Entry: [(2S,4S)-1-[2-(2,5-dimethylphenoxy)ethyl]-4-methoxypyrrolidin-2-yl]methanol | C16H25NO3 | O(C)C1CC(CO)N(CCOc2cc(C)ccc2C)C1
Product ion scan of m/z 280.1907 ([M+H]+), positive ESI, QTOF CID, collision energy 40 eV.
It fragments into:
MZ  Intensity
248.165  0.10
158.118  0.33
149.097  0.26
134.073  0.09
126.092  0.60
121.102  0.14
121.066  0.13
110.097  0.15
108.082  0.25
105.071  0.55
100.076  1.00
98.096  0.10
96.081  0.27
91.055  0.11
82.066  0.18
68.050  0.10
Ion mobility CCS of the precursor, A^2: 166.9
